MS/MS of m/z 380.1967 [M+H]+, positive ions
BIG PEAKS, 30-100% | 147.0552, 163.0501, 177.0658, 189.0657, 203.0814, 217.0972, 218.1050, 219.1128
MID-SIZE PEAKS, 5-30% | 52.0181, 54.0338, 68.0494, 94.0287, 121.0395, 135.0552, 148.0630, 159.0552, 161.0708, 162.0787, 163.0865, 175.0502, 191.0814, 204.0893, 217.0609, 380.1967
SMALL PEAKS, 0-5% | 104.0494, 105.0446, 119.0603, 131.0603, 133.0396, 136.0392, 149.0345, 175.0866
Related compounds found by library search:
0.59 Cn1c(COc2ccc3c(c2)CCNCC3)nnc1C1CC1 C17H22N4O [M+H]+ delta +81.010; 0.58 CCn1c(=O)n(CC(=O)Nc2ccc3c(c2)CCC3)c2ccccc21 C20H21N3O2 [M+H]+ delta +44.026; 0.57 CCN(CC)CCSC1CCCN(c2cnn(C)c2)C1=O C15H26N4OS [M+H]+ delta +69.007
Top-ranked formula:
C22H25N3O3
What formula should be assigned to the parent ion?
C22H26N3O3+
SMILES:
CCc1ccc(NC(=O)Cn2c(C(C)C)nc3cc4c(cc32)OCCO4)cc1
Any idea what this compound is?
N-(4-ethylphenyl)-2-(2-isopropyl-6,7-dihydro-1H-[1,4]dioxino[2,3-f]benzimidazol-1-yl)acetamide
Which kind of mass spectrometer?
Orbitrap ID-X, MSn scans merged into one pseudo-MS2
CE:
NCE 20/40/60 merged
